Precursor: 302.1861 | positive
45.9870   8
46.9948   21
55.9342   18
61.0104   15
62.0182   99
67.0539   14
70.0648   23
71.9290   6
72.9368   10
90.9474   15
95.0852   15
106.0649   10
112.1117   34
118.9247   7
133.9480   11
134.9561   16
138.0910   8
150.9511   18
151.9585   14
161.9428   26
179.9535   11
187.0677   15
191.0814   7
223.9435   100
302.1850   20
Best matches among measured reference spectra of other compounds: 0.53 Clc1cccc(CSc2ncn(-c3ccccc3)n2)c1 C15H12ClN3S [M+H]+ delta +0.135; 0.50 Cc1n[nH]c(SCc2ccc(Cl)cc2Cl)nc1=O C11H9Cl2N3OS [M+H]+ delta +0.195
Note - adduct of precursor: [M+H]+
Formula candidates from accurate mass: C17H23N3O2 (-0.7 ppm), C14H27ClF3N (+1.4 ppm), C9H25ClFN7O (-1.6 ppm), C10H23N9S (-3.0 ppm), C12H26F3N3S (-3.8 ppm); 10 CHNOPSFCl formulas within 5 ppm
Elemental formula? C17H23N3O2
Fragment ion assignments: 112.1117 C7H14N+, 95.0852 C7H11+, 70.0648 C4H8N+
What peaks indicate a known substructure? 70.0648 = pyrrolinium (proline/pyrrolidine immonium)
Putative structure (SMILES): CNC(=O)Cc1ccc(NC(=O)N2CCCC2C2CC2)cc1
MS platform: Orbitrap ID-X
Collision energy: merged NCE 20/30/60
